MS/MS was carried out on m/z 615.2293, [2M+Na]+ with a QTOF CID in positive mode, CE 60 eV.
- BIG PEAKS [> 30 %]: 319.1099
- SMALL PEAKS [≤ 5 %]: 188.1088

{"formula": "C14H20N2O3S", "smiles": "CCS(=O)(=O)NCc1ccccc1CN1CCCC1=O"}
